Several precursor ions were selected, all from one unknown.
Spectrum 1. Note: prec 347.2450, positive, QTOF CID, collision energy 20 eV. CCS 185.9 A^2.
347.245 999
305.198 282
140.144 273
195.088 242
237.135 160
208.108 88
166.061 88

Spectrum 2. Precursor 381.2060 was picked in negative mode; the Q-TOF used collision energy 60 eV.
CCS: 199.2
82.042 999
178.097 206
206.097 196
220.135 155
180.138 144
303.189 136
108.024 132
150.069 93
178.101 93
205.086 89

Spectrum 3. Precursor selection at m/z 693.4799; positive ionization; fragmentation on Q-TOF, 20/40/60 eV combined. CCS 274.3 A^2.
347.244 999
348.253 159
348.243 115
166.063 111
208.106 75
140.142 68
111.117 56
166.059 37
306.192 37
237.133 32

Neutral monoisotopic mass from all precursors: 346.2377 from 347.2450 as [M+H]+, 346.2366 from 381.2060 as [M+Cl]-, 346.2363 from 693.4799 as [2M+H]+.
Formula:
C19H30N4O2
Interpreted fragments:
from the [M+H]+ precursor, 305.198 C16H25N4O2+, 237.135 C11H17N4O2+, 208.108 C10H14N3O2+, 195.088 C8H11N4O2+, 140.144 C9H18N+
Can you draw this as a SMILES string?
CC1CCCC(N2CC(C(=O)Nc3ccnn3C(C)C)CC2=O)C1C
